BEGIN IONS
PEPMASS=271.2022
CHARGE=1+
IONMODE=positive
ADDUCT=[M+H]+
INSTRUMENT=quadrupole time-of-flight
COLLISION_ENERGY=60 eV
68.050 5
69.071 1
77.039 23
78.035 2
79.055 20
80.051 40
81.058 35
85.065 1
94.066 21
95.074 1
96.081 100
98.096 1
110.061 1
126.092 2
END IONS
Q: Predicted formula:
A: C14H26N2O3
Q: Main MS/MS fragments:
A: 96.081 C6H10N+, 81.058 C5H7N+, 80.051 C5H6N+
Q: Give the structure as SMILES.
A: COCCC1(C(=O)N2CCOC(C)(C)C2)CCNC1
Q: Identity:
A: 4-[3-(2-methoxyethyl)pyrrolidine-3-carbonyl]-2,2-dimethylmorpholine
